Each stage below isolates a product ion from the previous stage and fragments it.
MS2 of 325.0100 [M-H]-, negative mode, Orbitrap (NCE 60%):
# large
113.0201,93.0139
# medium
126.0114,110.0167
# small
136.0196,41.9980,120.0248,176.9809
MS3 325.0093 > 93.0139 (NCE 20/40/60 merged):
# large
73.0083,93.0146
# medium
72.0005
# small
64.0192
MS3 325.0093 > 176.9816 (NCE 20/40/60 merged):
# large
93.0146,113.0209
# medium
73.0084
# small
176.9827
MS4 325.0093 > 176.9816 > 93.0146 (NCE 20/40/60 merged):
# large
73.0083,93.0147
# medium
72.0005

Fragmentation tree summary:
C13H7F2N2O4S- -(C7H5FN2O4S)-> C6H2F-
Formula: C13H8F2N2O4S
Smiles: O=S(=O)(Nc1cc(-c2ccoc2)no1)c1ccc(F)cc1F
Name: 2,4-DIFLUORO-N-[3-(FURAN-3-YL)-1,2-OXAZOL-5-YL]BENZENE-1-SULFONAMIDE
